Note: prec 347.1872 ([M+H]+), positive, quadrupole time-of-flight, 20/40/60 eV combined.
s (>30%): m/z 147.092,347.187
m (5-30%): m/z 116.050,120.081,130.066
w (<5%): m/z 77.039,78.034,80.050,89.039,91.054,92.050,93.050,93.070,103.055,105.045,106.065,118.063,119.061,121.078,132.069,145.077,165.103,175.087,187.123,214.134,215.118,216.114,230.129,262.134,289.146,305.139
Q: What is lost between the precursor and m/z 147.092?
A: C12H12N2O
Q: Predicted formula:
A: C21H22N4O
Q: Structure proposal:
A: C=CCN(Cc1cccc(C#N)c1)C(=O)c1cc(N2CCCC2)ccn1
